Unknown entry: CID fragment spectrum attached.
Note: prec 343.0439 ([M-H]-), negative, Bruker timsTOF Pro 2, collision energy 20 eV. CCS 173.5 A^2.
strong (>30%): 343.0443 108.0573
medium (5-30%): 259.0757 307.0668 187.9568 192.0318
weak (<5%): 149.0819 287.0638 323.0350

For [M-H]- the neutral molecule weighs 343.0439 + 1.0073 = 344.0512.
Within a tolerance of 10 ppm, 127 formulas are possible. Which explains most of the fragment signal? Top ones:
C13H14ClFN4O2S +0.5 ppm, 100%
C12H16Cl2F2N2O3 +1.7 ppm, 96%
C10H18Cl2F4N2S +2.3 ppm, 96%
C10H15ClF2N4O3S -2.8 ppm, 98%
Assigned: C13H14ClFN4O2S; ppm error +0.5; rings + double bonds 8.
Given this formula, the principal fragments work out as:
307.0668 C13H12FN4O2S-, loss of hydrogen chloride (ClH)
187.9568 C6H3ClNO2S-, loss of C7H10FN3
149.0819 C7H9N4-, loss of C6H4ClFO2S
Interpreted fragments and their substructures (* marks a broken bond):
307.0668 *c1cccc(F)c1S(=O)(=O)NCCn1cnnc1C1CC1
187.9568 *NS(=O)(=O)c1c(*)cccc1Cl
149.0819 *NCCn1cnnc1C1CC1
In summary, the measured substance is O=S(=O)(NCCn1cnnc1C1CC1)c1c(F)cccc1Cl, of composition C13H14ClFN4O2S.
